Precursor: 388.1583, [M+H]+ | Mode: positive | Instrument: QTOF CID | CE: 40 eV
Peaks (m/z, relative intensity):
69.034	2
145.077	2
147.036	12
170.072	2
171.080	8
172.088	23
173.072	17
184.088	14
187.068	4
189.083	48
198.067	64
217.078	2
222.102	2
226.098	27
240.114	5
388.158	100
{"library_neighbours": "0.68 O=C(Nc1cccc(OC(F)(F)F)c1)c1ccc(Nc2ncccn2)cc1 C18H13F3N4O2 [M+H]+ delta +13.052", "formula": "C22H18FN5O", "fragments": "240.114 C14H14N3O+, 226.098 C13H12N3O+, 198.067 C11H8N3O+, 189.083 C11H10FN2+, 187.068 C11H8FN2+, 147.036 C8H4FN2+", "smiles": "N#Cc1ccc(N2CCC(C(=O)Nc3ccc(-c4cncnc4)cc3)C2)c(F)c1"}
